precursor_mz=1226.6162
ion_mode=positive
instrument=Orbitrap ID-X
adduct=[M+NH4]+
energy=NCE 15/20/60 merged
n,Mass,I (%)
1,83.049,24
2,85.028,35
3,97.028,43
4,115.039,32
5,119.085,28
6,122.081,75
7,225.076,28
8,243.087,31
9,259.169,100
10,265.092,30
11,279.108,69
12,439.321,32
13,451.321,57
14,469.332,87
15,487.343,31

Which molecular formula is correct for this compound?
C57H92O27
SMILES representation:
CC1OC(OC2C(OC(=O)C34CCC(C)(C)CC3C3=CCC5C6(C)CC(O)C(OC7OC(CO)C(O)C(O)C7O)C(C)(CO)C6C(O)CC5(C)C3(C)CC4)OCC(O)C2O)C(O)C(O)C1OC1OCC(O)C(OC2OCC(O)(CO)C2O)C1O
Identify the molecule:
Butyroside A
